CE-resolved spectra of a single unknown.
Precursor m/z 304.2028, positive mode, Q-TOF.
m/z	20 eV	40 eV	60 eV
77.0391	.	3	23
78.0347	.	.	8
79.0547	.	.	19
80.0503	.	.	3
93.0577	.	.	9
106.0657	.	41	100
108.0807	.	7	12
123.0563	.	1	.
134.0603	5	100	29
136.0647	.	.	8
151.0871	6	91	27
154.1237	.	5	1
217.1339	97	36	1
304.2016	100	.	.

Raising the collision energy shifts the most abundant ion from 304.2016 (C17H26N3O2+) to 106.0657 (C7H8N+).
Name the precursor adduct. [M+H]+. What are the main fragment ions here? 217.1339 C13H17N2O+; 151.0871 C8H11N2O+; 134.0603 C8H8NO+; 108.0807 C7H10N+; 106.0657 C7H8N+; 79.0547 C6H7+; 77.0391 C6H5+. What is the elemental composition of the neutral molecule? C17H25N3O2. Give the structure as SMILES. CCc1cncc(C(=O)NC2CCCC2N2CCC(O)C2)c1.
